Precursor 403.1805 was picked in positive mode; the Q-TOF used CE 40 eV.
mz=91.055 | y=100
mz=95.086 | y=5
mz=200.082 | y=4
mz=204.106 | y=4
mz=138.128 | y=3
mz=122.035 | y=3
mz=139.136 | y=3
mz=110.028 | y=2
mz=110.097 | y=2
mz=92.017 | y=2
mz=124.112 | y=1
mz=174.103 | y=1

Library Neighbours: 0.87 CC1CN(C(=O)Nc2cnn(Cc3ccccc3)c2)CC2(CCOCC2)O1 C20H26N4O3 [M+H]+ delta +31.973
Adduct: [M+H]+
Formula: C20H26N4O3S
Fragments: 200.082 C11H10N3O+; 95.086 C7H11+; 91.055 C7H7+
Groups: sulfone; urea; benzene ring; pyrazole
Smiles: O=C(Nc1cnn(Cc2ccccc2)c1)N1CCS(=O)(=O)C2(CCCCC2)C1
